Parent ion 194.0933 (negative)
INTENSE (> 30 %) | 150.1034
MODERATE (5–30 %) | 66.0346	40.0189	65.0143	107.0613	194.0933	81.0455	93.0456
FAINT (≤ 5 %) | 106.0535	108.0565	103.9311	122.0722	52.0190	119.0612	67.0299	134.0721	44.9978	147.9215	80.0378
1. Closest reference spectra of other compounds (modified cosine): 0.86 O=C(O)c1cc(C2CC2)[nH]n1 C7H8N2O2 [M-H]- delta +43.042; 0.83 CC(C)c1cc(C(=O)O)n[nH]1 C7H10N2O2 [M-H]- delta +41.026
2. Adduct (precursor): [M-H]-
3. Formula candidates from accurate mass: C9H13N3O2 (-1.0 ppm)
4. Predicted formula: C9H13N3O2
5. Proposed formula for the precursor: C9H12N3O2-
6. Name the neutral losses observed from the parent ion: CO2 (carbon dioxide) to 150.1034
7. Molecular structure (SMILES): c1(C2CCCN2C)cc(C(=O)O)n[nH]1
8. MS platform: Orbitrap ID-X, MSn scans merged into one pseudo-MS2
9. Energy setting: stepped or merged NCE 20/30/40/60
